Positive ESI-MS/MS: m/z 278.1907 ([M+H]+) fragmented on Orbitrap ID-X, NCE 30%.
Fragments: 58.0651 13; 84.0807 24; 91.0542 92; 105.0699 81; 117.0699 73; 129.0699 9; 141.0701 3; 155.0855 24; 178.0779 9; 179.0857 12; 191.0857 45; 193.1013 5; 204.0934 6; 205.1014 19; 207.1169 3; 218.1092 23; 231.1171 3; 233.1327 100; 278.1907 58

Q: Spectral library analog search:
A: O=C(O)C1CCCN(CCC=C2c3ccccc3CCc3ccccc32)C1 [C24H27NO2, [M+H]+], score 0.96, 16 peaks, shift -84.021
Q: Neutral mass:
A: 277.1830
Q: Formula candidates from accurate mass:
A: C20H23N (+1.3 ppm), C17H24FNO (-2.8 ppm), C12H27N3O2S (+3.7 ppm); 4 CHNOPSFCl formulas within 5 ppm
Q: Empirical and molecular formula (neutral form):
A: C20H23N
Q: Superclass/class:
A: Benzenoids > Dibenzocycloheptenes
Q: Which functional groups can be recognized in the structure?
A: tertiary amine; benzene ring
Q: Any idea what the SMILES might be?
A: CN(C)CCC=C1c2ccccc2CCc2ccccc21
Q: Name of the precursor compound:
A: amitriptyline
